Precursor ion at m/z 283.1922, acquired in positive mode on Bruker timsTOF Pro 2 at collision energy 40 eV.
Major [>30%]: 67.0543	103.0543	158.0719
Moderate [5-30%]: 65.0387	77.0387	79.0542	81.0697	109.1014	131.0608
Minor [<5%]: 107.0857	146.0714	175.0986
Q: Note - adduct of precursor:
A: [M+H]+
Q: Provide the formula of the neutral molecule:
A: C17H22N4
Q: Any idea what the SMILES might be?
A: C1CC12CCC(NCc1ncn(-c3ccccc3)n1)CC2
